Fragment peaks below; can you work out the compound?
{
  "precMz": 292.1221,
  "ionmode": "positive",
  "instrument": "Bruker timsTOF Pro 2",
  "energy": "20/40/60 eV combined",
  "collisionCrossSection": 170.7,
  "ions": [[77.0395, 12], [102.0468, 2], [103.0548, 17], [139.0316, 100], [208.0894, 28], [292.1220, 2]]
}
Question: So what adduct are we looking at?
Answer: [M+H]+
Question: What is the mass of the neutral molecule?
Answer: 291.1138
Question: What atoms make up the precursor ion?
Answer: C15H19ClN3O+
Question: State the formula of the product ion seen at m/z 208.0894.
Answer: C12H15ClN+
Question: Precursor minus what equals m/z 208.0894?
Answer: C3H4N2O
Question: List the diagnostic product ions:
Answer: 77.0395 = phenyl
Question: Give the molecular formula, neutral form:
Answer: C15H18ClN3O
Question: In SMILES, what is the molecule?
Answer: Cc1nc(C2(NCc3ccc(C)c(Cl)c3)CCC2)no1
